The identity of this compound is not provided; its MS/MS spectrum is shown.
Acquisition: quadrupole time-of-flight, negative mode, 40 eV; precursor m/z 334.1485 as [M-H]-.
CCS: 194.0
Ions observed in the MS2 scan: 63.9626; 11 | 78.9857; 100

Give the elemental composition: C18H25NO3S
Write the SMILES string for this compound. CC(C)=CC1C(C(=O)Nc2ccccc2CS(C)(=O)=O)C1(C)C
